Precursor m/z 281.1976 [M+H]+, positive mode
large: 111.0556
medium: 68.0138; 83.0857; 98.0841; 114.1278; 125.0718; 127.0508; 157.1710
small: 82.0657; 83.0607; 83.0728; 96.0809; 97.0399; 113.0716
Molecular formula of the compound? C14H24N4O2
What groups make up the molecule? amide; tertiary amine; piperazine
Which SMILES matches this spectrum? Cc1nonc1CC(=O)N1CCN(C)CC1CC(C)C
Instrument: Bruker timsTOF Pro 2
Collision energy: 60 eV
CCS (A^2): 170.0
